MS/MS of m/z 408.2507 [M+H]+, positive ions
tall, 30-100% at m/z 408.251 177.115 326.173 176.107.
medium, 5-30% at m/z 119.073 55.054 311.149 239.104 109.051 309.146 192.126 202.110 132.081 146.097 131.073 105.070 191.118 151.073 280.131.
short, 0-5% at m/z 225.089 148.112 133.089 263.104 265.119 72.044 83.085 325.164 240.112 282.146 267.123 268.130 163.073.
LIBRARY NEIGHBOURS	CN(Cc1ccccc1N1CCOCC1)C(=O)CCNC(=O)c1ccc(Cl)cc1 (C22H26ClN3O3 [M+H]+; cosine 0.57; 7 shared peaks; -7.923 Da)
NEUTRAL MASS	407.2434
FORMULA	C22H29N7O
FRAGMENTS	326.173 C16H20N7O+, 177.115 C11H15NO+, 176.107 C11H14NO+
RDBE	12
SMILES	Cc1cc(N2CCOCC2)ccc1Nc1nc(NC2CCCCC2)c2[nH]cnc2n1
INSTRUMENT	Orbitrap ID-X
COLLISION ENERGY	NCE 20/60 merged
